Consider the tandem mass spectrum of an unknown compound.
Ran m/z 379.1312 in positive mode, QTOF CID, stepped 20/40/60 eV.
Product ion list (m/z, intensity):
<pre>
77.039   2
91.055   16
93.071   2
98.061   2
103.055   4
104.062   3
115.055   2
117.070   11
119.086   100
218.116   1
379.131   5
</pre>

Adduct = [M+H]+
Formula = C16H21F3N2O3S
Groups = amide; sulfonamide; benzene ring; trifluoromethyl
Smiles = Cc1ccc(CCN(CC(F)(F)F)C(=O)C2CCN(C)S2(=O)=O)cc1
